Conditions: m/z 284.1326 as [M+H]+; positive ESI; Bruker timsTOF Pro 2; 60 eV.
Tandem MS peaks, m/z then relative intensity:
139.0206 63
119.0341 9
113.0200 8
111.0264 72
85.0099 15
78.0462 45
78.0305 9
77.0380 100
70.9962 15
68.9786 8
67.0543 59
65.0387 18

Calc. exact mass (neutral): 283.1242. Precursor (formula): C14H22NO3S+. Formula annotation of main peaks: 139.0206 C7H7OS+; 111.0264 C6H7S+; 77.0380 C6H5+. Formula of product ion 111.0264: C6H7S+. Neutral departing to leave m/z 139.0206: C7H15NO2. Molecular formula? C14H21NO3S. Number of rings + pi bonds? 5. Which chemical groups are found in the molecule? ester; amide; thiophene. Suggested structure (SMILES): O(CC)C(=O)C(C)(C)N(C)C(=O)c1cc(C)sc1C.
